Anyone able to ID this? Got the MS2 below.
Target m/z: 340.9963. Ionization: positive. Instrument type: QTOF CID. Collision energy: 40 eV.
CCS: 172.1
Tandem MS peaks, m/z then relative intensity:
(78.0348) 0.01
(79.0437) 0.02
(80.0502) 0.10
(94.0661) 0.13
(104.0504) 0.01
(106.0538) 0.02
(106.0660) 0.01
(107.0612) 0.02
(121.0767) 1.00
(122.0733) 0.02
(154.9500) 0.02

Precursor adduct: [M+H]+
Exact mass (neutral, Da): 339.9881
Determine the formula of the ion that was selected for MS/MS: C13H14BrN2O2S+
Annotate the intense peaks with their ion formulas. 121.0767 C7H9N2+; 94.0661 C6H8N+; 80.0502 C5H6N+
What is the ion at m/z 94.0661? C6H8N+
What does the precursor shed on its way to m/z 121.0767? C6H5BrO2S
What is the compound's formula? C13H13BrN2O2S
double_bond_equivalents: 8
List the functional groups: sulfonamide, benzene ring, pyridine, aryl bromide
Structure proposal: CC(NS(=O)(=O)c1cccc(Br)c1)c1ccncc1
